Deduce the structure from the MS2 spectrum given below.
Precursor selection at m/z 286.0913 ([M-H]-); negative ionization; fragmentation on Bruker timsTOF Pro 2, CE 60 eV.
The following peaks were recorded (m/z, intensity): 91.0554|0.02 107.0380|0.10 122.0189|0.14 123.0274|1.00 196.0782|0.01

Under [M-H]-, neutral M equals 286.0913 + 1.0073 = 287.0986 Da.
Of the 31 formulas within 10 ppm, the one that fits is C16H17NO2S (+2.0 ppm, RDBE 9).
Fragments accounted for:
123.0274 C7H7S-, loss of C9H9NO2
122.0189 C7H6S-, loss of C9H10NO2
107.0380 C6H5NO-, loss of C10H11OS
Taken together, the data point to COc1cccc(NC(=O)CSc2ccc(C)cc2)c1 (C16H17NO2S).
